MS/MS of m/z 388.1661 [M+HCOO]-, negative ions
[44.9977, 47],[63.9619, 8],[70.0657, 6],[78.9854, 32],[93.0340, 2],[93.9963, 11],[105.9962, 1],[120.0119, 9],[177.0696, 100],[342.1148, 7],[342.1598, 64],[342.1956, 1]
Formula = C14H25N5O3S
Precursor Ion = C15H26N5O5S-
Fragments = 342.1598 C14H24N5O3S-, 177.0696 C6H13N2O2S-, 78.9854 CH3O2S-
Neutral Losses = CH2O2 (formic acid from the adduct) to 342.1598
Groups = sulfonamide; urea; pyrazole
Smiles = CCn1nc(C)c(NC(=O)N2CCCN(S(C)(=O)=O)CC2)c1C
Instrument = Orbitrap ID-X
Collision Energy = merged NCE 15/20/60
